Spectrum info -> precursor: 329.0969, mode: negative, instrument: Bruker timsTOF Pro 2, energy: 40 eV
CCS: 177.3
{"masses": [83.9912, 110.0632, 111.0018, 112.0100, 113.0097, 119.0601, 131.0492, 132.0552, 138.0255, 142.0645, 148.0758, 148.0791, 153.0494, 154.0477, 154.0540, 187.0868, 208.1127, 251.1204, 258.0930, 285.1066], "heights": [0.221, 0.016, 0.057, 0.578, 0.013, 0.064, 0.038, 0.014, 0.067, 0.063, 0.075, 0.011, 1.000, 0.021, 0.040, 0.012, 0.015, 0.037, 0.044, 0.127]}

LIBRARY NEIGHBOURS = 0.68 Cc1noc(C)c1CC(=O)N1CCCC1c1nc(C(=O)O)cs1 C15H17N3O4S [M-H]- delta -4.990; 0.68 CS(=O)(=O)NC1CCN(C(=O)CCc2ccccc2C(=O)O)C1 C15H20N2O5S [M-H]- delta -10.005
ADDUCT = [M-H]-
NEUTRAL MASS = 330.1038
FORMULA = C17H18N2O3S
PRECURSOR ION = C17H17N2O3S-
FRAGMENTS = 285.1066 C16H17N2OS-; 153.0494 C7H9N2S-; 148.0758 C9H10NO-; 112.0100 C4H4N2S-; 83.9912 C3H2NS-
GROUPS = carboxylic acid, amide, benzene ring, thiazole
SMILES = C(NC(=O)CCc1ccc(C(=O)O)cc1)(c1nccs1)C1CC1
